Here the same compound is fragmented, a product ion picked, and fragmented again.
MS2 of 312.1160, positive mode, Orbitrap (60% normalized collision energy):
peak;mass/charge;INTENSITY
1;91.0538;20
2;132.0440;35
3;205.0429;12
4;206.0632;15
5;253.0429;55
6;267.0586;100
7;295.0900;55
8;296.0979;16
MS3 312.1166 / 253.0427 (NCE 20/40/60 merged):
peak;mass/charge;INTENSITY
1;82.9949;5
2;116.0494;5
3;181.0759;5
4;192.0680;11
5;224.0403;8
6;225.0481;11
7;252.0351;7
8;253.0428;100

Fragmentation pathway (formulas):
C17H18N3OS+, minus C3H9N gives C14H9N2OS+
Adduct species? [M+H]+
What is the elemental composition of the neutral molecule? C17H17N3OS
What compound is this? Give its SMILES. Nn1c(Cc2ccccc2)nc2sc3c(c2c1=O)CCCC3
